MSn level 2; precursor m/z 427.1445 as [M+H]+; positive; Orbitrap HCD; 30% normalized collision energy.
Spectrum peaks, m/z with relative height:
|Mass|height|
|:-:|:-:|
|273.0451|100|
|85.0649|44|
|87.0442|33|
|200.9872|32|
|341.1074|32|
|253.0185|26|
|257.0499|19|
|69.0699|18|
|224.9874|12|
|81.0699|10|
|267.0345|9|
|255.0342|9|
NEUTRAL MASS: 426.1365
PRECURSOR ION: C22H29Cl2O4+
FRAGMENTS: 341.1074 C18H23Cl2O2+; 273.0451 C13H15Cl2O2+; 253.0185 C13H11Cl2O+; 200.9872 C9H7Cl2O+; 87.0442 C4H7O2+
FORMULA: C22H28Cl2O4
RDBE: 8
CLASS: Indanones
GROUPS: carboxylic acid; ketone; benzene ring; aryl chloride
SMILES: CCCCC1(C2CCCC2)Cc2cc(OCCCC(=O)O)c(Cl)c(Cl)c2C1=O
NAME: DCPIB
